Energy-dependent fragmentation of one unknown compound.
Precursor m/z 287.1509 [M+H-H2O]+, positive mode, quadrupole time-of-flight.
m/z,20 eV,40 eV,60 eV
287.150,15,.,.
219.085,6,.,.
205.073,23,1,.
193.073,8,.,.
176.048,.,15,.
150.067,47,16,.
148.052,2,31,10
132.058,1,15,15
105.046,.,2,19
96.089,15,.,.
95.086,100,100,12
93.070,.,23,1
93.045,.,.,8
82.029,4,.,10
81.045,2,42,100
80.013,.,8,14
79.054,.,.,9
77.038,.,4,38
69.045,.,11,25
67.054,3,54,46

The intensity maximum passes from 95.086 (C7H11+) at low energy to 81.045 (C4H5N2+) at high energy.
{"formula": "C15H20N4O3", "smiles": "CC1(C)CCC(CNC(=O)c2cc(Cn3cccn3)on2)O1"}
